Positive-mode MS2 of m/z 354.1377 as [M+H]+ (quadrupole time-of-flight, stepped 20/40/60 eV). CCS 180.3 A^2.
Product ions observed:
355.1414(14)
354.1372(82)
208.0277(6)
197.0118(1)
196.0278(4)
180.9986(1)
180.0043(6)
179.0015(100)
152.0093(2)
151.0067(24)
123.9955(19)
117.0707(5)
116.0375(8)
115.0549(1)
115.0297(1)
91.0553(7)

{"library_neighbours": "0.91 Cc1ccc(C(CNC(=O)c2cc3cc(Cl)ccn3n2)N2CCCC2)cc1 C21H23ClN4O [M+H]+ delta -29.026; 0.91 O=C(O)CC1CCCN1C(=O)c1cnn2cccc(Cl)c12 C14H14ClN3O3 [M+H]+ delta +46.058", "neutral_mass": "353.1295", "formula": "C20H20ClN3O", "fragments": "208.0277 C9H7ClN3O+; 179.0015 C8H4ClN2O+; 151.0067 C7H4ClN2+; 116.0375 C7H4N2+; 91.0553 C7H7+", "diagnostic_ions": "91.0553 = benzyl/tropylium", "smiles": "O=C(c1cc2cc(Cl)ccn2n1)N1CCCCC1Cc1ccccc1"}
